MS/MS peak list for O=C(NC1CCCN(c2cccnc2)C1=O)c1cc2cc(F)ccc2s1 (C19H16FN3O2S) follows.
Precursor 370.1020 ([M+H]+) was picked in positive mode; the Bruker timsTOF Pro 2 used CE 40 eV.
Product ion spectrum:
strong (>30%): 147.092 178.997
medium (5-30%): 96.045 175.087 191.106 296.066 324.061 352.092 370.103
weak (<5%): 94.053 105.045 107.061 119.061 120.057 121.040 151.002 190.098
